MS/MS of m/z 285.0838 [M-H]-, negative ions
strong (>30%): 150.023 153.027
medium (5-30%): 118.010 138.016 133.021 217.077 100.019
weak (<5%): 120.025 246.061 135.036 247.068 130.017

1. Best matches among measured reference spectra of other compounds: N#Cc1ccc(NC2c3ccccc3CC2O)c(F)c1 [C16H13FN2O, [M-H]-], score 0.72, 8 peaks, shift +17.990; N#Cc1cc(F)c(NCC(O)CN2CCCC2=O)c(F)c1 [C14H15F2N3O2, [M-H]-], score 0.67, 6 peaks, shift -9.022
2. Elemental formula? C16H12F2N2O
3. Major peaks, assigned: 153.027 C7H3F2N2-, 138.016 C7H2F2N-, 118.010 C7HFN-
4. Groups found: alcohol, aniline nitrogen, nitrile, benzene ring, aryl fluoride
5. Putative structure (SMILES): N#Cc1cc(F)c(NC2c3ccccc3CC2O)c(F)c1
6. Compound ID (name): 3,5-difluoro-4-{[(1R,2S)-2-hydroxy-2,3-dihydro-1H-inden-1-yl]amino}benzonitrile
7. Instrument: Bruker timsTOF Pro 2
8. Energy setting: 40 eV
9. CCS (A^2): 161.9
